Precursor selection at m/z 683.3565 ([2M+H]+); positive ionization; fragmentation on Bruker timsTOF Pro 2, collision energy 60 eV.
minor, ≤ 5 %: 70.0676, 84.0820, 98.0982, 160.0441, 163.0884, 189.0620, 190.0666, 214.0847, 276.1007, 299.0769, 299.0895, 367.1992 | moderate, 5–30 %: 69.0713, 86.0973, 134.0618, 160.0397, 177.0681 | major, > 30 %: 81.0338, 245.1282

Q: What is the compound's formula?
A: C19H23N3O3
Q: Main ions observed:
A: 245.1282 C14H17N2O2+; 160.0397 C9H6NO2+; 86.0973 C5H12N+; 81.0338 C5H5O+; 69.0713 C5H9+
Q: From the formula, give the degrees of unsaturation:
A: 10
Q: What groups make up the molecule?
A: amide; urea; benzene ring; furan
Q: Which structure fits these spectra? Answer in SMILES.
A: CC1CC(NC(=O)NCc2cccc(C(=O)NCc3ccco3)c2)C1
Q: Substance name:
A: N-[(furan-2-yl)methyl]-3-({[(3-methylcyclobutyl)carbamoyl]amino}methyl)benzamide
